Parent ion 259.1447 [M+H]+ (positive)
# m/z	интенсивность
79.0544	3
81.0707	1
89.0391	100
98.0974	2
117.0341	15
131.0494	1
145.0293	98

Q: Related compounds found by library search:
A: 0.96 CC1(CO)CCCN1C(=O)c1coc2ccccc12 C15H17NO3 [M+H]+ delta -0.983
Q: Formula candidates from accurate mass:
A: C7H20ClFN6O (+1.2 ppm), C15H18N2O2 (+2.3 ppm), C12H22ClF3 (+4.7 ppm), C10H19ClN6 (+5.6 ppm), C9H20F2N2O4 (-6.5 ppm); 13 CHNOPSFCl formulas within 10 ppm
Q: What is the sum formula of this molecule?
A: C15H18N2O2
Q: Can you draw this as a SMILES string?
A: c1ccc2occ(C(=O)N3CCCCC3CN)c2c1
Q: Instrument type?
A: Bruker timsTOF Pro 2
Q: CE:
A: 60 eV
Q: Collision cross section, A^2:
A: 162.1
